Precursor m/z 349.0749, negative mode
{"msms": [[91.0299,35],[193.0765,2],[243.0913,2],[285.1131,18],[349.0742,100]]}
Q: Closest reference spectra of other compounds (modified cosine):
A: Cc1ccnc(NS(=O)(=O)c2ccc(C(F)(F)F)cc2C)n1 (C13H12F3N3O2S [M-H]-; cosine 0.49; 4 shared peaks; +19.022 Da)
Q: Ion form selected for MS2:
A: [M-H]-
Q: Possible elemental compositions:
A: C19H15N2O3P (+0.4 ppm), C17H19Cl2F3 (+1.7 ppm), C13H15ClN8S (-2.0 ppm), C15H16Cl2N6 (+2.4 ppm), C18H14N4O2S (-4.5 ppm); 58 CHNOPSFCl formulas within 5 ppm
Q: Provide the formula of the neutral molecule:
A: C18H14N4O2S
Q: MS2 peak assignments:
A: 91.0299 C5H3N2-
Q: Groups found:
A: nitrile, sulfonamide, benzene ring, pyridine
Q: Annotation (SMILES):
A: N#Cc1ccc(-c2ccc(S(=O)(=O)Nc3cccc(N)n3)cc2)cc1
Q: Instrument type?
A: Orbitrap ID-X
Q: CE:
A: 20% (normalized)
